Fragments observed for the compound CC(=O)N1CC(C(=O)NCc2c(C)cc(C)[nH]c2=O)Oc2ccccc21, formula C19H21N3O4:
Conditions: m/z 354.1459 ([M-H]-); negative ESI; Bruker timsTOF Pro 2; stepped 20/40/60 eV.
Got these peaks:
108.046 (7.1) C6H6NO-
116.051 (2.5) C8H6N-
118.030 (13.1) C7H4NO-
122.062 (2.7) C7H8NO-
131.061 (7.4) C8H7N2-
133.041 (3.0) C7H5N2O-
134.061 (89.2) C8H8NO-
149.072 (2.4) C8H9N2O-
159.056 (12.4) C9H7N2O-
177.067 (58.6) C9H9N2O2-
219.078 (100.0) C11H11N2O3-
354.146 (17.9) C19H20N3O4-
CCS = 183.7
